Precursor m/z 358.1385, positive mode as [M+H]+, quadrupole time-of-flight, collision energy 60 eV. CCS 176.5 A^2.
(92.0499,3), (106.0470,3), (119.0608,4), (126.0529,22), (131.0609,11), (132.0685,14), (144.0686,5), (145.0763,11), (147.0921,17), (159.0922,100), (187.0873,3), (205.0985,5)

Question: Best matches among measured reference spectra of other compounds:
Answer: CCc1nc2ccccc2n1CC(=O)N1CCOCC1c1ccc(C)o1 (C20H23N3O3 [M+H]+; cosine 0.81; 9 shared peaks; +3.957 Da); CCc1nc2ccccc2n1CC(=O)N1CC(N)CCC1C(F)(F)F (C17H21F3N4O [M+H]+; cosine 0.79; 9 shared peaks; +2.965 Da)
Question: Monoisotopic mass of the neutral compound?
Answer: 357.1300
Question: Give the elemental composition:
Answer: C16H18F3N3O3
Question: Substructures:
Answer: carboxylic acid, amide, benzene ring, imidazole, trifluoromethyl
Question: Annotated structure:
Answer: CCc1nc2ccccc2n1CC(=O)N(CCC(F)(F)F)CC(=O)O
